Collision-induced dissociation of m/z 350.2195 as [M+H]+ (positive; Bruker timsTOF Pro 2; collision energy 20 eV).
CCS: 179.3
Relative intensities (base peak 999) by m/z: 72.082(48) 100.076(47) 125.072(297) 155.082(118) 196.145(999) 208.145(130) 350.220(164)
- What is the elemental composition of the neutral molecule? C17H27N5O3
- Annotated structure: CCN1CCOC(CNCc2cc(COC)on2)C1c1ccnn1C
